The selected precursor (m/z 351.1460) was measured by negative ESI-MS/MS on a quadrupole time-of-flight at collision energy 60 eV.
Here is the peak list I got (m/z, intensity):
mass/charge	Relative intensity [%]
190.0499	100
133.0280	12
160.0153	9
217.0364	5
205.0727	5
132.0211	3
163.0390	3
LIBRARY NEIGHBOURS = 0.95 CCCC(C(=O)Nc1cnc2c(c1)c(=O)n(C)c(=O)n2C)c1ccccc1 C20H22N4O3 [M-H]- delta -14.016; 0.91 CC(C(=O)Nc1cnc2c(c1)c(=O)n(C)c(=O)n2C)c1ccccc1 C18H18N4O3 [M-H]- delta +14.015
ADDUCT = [M-H]-
FORMULA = C19H20N4O3
NAME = N-{1,3-dimethyl-2,4-dioxo-1H,2H,3H,4H-pyrido[2,3-d]pyrimidin-6-yl}-4-phenylbutanamide
SMILES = Cn1c(=O)c2cc(NC(=O)CCCc3ccccc3)cnc2n(C)c1=O
